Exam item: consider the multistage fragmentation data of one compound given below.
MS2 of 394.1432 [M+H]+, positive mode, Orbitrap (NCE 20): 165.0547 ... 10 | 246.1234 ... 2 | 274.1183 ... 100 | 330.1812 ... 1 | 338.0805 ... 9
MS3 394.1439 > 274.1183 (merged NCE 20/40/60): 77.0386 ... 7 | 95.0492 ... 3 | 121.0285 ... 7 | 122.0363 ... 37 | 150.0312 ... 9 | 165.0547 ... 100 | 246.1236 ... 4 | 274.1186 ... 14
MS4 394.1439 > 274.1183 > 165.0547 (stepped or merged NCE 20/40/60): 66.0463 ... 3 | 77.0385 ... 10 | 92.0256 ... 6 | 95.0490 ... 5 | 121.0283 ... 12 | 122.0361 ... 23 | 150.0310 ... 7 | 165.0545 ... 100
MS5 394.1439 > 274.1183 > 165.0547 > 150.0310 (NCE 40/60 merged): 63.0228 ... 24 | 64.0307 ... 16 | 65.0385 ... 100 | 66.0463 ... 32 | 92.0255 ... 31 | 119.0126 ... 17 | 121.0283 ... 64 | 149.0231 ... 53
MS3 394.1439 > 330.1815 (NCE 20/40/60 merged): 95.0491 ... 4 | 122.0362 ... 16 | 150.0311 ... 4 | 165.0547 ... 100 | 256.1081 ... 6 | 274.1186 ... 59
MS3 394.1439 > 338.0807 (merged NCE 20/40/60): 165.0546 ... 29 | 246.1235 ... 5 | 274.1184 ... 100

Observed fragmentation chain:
C18H24N3O5S+ -(C4H8O2S)-> C14H16N3O3+ -(C5H7N3)-> C9H9O3+ -(CH3)-> C8H6O3+
C18H24N3O5S+ -(O2S)-> C18H24N3O3+
C18H24N3O5S+ -(C4H8)-> C14H16N3O5S+
Q: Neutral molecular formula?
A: C18H23N3O5S
Q: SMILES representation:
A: COc1cccc(C(=O)Nc2c3c(nn2C(C)(C)C)CS(=O)(=O)C3)c1OC
